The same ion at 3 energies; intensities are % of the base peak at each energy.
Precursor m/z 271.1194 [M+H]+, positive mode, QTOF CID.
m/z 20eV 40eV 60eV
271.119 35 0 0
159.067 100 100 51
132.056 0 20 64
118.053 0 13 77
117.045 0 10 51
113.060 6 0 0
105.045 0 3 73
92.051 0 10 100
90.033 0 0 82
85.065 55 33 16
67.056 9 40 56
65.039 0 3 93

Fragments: 159.067 C8H7N4+, 118.053 C7H6N2+, 117.045 C7H5N2+, 105.045 C6H5N2+, 85.065 C5H9O+, 67.056 C5H7+, 65.039 C5H5+
Formula: C14H14N4O2
Smiles: c1ccc2c(-c3noc(C4CCOCC4)n3)n[nH]c2c1
